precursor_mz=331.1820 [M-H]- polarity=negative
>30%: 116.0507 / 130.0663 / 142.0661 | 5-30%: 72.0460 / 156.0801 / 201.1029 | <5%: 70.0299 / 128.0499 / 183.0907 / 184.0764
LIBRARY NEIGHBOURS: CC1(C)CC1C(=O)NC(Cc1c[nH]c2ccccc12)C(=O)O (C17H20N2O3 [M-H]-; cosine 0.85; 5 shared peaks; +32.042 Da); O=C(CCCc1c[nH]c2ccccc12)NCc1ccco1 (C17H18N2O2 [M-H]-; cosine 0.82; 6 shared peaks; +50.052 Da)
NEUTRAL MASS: 332.1889
FORMULA: C22H24N2O
FRAGMENTS: 201.1029 C12H13N2O-, 156.0801 C11H10N-, 142.0661 C10H8N-, 130.0663 C9H8N-, 128.0499 C9H6N-, 116.0507 C8H6N-, 72.0460 C3H6NO-, 70.0299 C3H4NO-
SMILES: O=C(CCCc1c[nH]c2ccccc12)NC1CCCc2ccccc21
INSTRUMENT: Bruker timsTOF Pro 2
COLLISION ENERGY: 60 eV
CCS: 176.3
